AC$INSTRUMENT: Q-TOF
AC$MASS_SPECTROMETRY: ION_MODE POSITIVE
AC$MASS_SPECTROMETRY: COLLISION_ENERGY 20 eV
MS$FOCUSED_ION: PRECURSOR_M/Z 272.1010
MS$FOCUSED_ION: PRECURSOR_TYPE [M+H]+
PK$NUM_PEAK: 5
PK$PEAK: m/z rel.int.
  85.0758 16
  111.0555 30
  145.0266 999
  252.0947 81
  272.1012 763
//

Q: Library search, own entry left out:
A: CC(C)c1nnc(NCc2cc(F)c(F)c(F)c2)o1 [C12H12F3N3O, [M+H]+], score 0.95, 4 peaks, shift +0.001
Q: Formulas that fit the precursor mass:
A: C12H12F3N3O (+1.8 ppm), C9H22ClN3S2 (-2.4 ppm), C9H19ClFN3OS (+5.8 ppm), C12H15F2N3S (-6.5 ppm), C7H15F2N5O2S (+8.4 ppm); 23 CHNOPSFCl formulas within 10 ppm
Q: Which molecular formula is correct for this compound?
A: C12H12F3N3O
Q: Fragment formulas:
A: 252.0947 C12H12F2N3O+; 145.0266 C7H4F3+
Q: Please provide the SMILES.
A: CC(C)c1nnc(NCc2cc(F)c(F)cc2F)o1
Q: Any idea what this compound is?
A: 5-(propan-2-yl)-N-[(2,4,5-trifluorophenyl)methyl]-1,3,4-oxadiazol-2-amine
